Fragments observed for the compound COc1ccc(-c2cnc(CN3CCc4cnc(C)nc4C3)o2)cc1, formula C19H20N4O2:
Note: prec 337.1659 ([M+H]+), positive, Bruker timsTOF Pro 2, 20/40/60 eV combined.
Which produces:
149.0954 999
133.0655 575
188.0713 559
148.0874 245
337.1656 93
135.0447 90
162.1029 59
118.0418 51
122.0844 42
190.0844 41
121.0769 33
77.0385 30
